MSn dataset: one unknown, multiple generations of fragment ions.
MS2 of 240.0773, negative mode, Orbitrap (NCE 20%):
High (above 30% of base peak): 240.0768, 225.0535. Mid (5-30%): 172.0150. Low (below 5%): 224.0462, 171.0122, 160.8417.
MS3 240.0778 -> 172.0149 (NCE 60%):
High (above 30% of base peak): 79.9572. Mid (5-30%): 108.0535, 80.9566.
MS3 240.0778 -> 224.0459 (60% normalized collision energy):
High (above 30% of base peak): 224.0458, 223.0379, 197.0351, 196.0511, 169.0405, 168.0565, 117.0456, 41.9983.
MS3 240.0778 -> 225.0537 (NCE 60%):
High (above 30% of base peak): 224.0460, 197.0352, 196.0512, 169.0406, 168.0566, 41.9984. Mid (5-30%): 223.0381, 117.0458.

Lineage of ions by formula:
C13H10N3O2- -(CH4)-> C12H6N3O2-
C13H10N3O2- -(CH3)-> C12H7N3O2-
Adduct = [M-H]-
Formula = C13H11N3O2
Smiles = C1(=O)Nc2ccc(OC)cc2C1=Cc1cnc[nH]1
